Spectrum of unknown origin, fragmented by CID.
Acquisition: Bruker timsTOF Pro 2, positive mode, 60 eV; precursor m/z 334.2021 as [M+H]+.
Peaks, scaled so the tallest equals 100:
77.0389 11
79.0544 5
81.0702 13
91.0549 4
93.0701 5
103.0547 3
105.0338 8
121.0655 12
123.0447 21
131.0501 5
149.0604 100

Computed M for [M+H]+: 334.2021 - 1.0073 = 333.1948
21 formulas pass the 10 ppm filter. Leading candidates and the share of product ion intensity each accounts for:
C12H27N7O2S +0.4 ppm, 38%
C19H27NO4 +2.4 ppm, 100%
C13H28N5O3P +5.5 ppm, 38%
C12H24FN7O3 +7.1 ppm, 38%
C10H26F3N7S +7.7 ppm, 64%
Best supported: C19H27NO4, mass error +2.4 ppm, RDBE 7.
So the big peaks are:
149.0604 C9H9O2+, loss of C10H19NO2
123.0447 C7H7O2+, loss of C12H21NO2
121.0655 C8H9O+, loss of C11H19NO3
105.0338 C7H5O+, loss of C12H23NO3
93.0701 C7H9+, loss of C12H19NO4
81.0702 C6H9+, loss of C13H19NO4
77.0389 C6H5+, loss of C13H23NO4; phenyl
Portions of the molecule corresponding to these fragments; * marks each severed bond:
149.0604 *Cc1ccc2c(c1)OCCO2
Answer: C19H27NO4, N(C(=O)Cc1ccc2c(c1)OCCO2)C1CCCOC1CC(C)C
